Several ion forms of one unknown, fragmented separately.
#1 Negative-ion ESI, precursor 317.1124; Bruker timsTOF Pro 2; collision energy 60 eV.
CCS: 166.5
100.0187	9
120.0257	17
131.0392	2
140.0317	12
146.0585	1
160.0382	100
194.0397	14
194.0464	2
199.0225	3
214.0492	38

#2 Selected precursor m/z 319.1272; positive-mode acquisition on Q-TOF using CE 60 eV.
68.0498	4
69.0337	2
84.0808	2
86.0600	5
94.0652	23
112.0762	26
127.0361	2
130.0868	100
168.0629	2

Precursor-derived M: 318.1197 from 317.1124 as [M-H]-, 318.1199 from 319.1272 as [M+H]+.
What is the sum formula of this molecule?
C14H17F3N2O3
Top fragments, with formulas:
from the [M-H]- precursor, 214.0492 C10H7F3NO-, 160.0382 C7H5F3N-, 140.0317 C7H4F2N-, 120.0257 C7H3FN-, 100.0187 C7H2N-
Best-matching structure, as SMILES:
FC(F)(F)c1ccccc1NC(=O)C(C)N1CC(O)C(O)C1
